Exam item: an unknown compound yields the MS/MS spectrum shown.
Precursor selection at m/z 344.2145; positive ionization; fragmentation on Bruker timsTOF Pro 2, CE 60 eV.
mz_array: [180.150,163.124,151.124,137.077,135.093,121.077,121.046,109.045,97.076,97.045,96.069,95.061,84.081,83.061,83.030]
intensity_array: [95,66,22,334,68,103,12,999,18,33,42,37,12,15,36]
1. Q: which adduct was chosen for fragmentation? [M+H]+
2. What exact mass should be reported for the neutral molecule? 343.2060
3. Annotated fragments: 137.077 C9H10F+; 109.045 C7H6F+; 96.069 C5H8N2+
4. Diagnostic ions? 109.045 = fluorobenzyl
5. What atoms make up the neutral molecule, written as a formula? C20H26FN3O
6. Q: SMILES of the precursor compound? Cn1ccnc1CC1CCCN(C(=O)C(C)(C)c2ccc(F)cc2)C1
7. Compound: 2-(4-fluorophenyl)-2-methyl-1-{3-[(1-methyl-1H-imidazol-2-yl)methyl]piperidin-1-yl}propan-1-one
